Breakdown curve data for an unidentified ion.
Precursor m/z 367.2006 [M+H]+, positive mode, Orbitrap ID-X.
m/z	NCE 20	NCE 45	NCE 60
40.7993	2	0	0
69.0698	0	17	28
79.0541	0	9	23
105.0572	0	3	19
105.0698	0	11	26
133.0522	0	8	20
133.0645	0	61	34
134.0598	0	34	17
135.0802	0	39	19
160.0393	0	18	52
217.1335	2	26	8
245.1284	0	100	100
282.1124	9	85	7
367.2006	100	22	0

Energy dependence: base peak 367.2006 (C22H27N2O3+) at low CE -> 245.1284 (C14H17N2O2+) at high CE.
Molecular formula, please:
C22H26N2O3
Molecular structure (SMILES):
CCc1cccc(OCC(=O)Nc2cccc(C(=O)N3CCCCC3)c2)c1
Proper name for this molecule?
2-(3-ethylphenoxy)-N-[3-(1-piperidinylcarbonyl)phenyl]acetamide
